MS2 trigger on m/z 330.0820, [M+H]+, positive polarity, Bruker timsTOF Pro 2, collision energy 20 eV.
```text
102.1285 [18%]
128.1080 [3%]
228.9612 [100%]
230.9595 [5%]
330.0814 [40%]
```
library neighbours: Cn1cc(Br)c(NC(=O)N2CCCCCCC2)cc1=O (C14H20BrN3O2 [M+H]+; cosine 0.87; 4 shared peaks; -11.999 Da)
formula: C13H20BrN3O2
fragments: 228.9612 C7H6BrN2O2+, 128.1080 C7H14NO+, 102.1285 C6H16N+
smiles: CCCN(CCC)C(=O)Nc1cc(=O)n(C)cc1Br
